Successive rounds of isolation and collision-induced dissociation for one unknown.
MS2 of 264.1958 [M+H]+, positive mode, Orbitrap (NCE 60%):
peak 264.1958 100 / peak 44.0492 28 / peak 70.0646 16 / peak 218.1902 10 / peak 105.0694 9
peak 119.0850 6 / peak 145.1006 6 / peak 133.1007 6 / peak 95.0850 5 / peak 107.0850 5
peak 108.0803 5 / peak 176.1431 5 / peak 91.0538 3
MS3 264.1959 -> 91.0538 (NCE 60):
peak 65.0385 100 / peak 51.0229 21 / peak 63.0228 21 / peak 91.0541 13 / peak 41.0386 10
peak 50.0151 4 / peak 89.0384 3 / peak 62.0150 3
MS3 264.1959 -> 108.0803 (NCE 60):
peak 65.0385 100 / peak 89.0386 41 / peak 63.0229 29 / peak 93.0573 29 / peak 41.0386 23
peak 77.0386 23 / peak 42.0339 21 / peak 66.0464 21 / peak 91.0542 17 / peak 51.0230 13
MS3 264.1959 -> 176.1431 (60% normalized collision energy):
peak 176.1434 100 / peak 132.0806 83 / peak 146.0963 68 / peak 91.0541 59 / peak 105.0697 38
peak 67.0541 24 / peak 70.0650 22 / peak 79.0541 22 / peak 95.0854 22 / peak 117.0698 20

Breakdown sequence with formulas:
C16H26NO2+ -(C9H19NO2)-> C7H7+
C16H26NO2+ -(C9H16O2)-> C7H10N+
C16H26NO2+ -(C4H8O2)-> C12H18N+
Question: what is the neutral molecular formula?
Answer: C16H25NO2
Question: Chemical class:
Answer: Organoheterocyclic compounds > Indoles and derivatives
Question: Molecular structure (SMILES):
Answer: CC(C)C1C2OC(=O)C1C1CCC3CN(C)C2C31C
Question: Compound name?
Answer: Dendrobine
Question: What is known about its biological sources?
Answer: Dendrobium nobile, Dendrobium linawianum, Dendrobium chrysanthum
